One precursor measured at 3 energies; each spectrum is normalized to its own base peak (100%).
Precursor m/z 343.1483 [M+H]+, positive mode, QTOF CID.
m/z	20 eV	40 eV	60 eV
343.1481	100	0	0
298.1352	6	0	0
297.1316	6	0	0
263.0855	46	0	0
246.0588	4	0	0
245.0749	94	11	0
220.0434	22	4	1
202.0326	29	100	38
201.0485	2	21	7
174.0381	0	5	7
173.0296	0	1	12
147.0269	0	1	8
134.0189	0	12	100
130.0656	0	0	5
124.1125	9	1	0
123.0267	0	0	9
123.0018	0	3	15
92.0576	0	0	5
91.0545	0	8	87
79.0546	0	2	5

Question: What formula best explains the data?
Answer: C19H22N2O2S
Question: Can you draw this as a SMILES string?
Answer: O=C(c1csc(Cc2ccccc2)n1)N1CCOCC2(CCC2)C1
Question: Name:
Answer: 9-(2-benzyl-1,3-thiazole-4-carbonyl)-6-oxa-9-azaspiro[3.6]decane
